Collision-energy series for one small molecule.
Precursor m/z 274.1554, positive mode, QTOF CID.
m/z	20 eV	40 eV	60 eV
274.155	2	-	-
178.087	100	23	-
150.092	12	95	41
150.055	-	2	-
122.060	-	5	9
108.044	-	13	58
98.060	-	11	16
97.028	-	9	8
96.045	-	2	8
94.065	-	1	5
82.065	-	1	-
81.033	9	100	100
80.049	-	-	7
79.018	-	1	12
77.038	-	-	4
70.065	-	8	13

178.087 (C10H12NO2+) is most intense at low collision energy but is overtaken by 81.033 (C5H5O+) at high collision energy.
ADDUCT: [M+H]+
FRAGMENTS: 178.087 C10H12NO2+, 150.092 C9H12NO+, 108.044 C6H6NO+, 98.060 C5H8NO+, 81.033 C5H5O+, 79.018 C5H3O+, 70.065 C4H8N+
FORMULA: C15H19N3O2
SMILES: Cc1cc(C)n(Cc2ccc(C(=O)N3CCCC3)o2)n1
NAME: 3,5-dimethyl-1-{[5-(pyrrolidine-1-carbonyl)furan-2-yl]methyl}-1H-pyrazole
